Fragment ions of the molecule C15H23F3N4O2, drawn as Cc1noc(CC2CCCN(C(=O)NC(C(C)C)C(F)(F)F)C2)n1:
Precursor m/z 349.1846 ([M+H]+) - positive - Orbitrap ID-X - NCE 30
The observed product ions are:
208.1081 100.0
264.0787 5.1
182.1287 3.3
83.0239 2.2
